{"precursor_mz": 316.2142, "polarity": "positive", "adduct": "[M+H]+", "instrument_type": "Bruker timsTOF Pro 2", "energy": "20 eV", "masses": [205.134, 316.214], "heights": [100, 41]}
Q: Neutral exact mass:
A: 315.2059
Q: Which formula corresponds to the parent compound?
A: C17H25N5O
Q: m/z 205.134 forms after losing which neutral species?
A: C5H9N3
Q: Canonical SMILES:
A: CCc1nnc(CN2CCN(Cc3cccc(O)c3)CC2)n1C
